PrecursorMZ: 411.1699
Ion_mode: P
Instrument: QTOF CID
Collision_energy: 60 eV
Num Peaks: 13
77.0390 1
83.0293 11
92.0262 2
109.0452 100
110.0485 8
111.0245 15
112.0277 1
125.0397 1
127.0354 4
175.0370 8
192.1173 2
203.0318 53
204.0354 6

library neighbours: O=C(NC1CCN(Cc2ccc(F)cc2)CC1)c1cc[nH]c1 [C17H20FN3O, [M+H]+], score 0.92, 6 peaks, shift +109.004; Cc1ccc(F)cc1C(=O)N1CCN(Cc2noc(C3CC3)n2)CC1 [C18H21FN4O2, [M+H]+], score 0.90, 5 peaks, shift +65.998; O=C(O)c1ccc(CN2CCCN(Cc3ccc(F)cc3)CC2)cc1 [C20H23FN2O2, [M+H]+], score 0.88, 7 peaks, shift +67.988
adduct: [M+H]+
formula: C21H22F4N2O2
fragments: 203.0318 C9H6F3O2+, 175.0370 C8H6F3O+, 127.0354 C7H5F2+, 109.0452 C7H6F+
diagnostic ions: 109.0452 = fluorobenzyl
rdbe: 10
smiles: O=C(NC1CCN(Cc2ccccc2F)CC1)c1ccc(OCC(F)(F)F)cc1
name: N-{1-[(2-fluorophenyl)methyl]piperidin-4-yl}-4-(2,2,2-trifluoroethoxy)benzamide
